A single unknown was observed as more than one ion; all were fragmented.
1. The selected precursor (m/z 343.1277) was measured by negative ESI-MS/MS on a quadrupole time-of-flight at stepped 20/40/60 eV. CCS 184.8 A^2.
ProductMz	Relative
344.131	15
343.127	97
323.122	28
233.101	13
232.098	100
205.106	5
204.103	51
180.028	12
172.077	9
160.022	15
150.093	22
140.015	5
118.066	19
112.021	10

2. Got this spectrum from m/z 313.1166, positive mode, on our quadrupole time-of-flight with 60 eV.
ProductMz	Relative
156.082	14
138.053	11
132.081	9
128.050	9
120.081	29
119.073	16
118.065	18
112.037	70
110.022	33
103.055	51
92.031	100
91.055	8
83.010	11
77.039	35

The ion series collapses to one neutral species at 344.1350 from 343.1277 as [M-H]-; 344.1355 from 313.1166 as [M+H-CH3OH]+.
- What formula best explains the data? C16H19F3N2O3
- Main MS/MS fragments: from the [M+H-CH3OH]+ precursor, 112.037 C3H5F3N+, 110.022 C3H3F3N+, 103.055 C8H7+, 92.031 C3H4F2N+, 77.039 C6H5+
- SMILES: COC(C)c1cccc(NC(=O)C2CC(=O)N(CC(F)(F)F)C2)c1
